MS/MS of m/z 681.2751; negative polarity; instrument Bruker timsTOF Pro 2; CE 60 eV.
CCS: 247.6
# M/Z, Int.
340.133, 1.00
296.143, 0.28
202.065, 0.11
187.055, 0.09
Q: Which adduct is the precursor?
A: [2M-H]-
Q: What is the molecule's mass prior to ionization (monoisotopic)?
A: 341.1409
Q: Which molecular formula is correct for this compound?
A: C15H23N3O4S
Q: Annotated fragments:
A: 340.133 C15H22N3O4S-, 296.143 C14H22N3O2S-, 202.065 C7H12N3O2S-
Q: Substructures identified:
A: carboxylic acid; sulfonamide; piperidine; imidazole
Q: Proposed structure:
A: CC(C)c1nc(S(=O)(=O)N2CCC3(CC2)CC3C(=O)O)cn1C
